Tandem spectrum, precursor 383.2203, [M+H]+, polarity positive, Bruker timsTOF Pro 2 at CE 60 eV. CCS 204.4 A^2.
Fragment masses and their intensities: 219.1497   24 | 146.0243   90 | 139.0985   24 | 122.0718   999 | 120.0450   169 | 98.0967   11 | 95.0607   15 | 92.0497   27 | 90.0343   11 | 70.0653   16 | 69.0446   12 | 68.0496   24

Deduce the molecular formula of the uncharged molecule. C20H26N6O2. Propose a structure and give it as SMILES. c1nc2n(n1)CCCC2NC(=O)Nc1ccc(C(=O)N2CCCCCC2)cc1.
